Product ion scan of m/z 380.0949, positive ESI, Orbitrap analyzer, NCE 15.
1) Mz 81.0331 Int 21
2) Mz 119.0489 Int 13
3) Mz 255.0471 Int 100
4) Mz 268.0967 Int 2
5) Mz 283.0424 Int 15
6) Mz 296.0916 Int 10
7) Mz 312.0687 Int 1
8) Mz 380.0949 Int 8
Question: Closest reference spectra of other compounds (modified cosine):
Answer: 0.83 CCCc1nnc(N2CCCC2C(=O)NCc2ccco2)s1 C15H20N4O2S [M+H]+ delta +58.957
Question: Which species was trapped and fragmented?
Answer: [M+H]+
Question: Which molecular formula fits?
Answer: C21H17NO4S
Question: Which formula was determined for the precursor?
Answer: C21H18NO4S+
Question: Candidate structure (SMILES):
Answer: Cc1ccc(C(O)=C2C(=O)C(=O)N(Cc3ccco3)C2c2cccs2)cc1
